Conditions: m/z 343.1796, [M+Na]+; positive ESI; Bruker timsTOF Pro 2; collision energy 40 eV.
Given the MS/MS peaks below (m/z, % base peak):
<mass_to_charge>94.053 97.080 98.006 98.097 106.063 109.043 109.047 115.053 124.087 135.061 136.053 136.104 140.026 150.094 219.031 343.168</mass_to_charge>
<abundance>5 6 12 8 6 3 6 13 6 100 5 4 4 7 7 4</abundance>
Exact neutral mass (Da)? 320.1900
State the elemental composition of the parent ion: C18H25FN2NaO2+
Propose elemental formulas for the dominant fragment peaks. 135.061 C9H8F+, 106.063 C5H9NNa+, 98.097 C6H12N+, 94.053 C5H6N2+
The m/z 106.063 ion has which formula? C5H9NNa+
Precursor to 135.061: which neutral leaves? C9H17N2NaO2
Elemental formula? C18H25FN2O2
Sum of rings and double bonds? 7
What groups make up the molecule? amide; benzene ring; aryl fluoride
Output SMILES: CCNC(=O)C1(NC(=O)CC(C)c2ccc(F)cc2)CCCC1
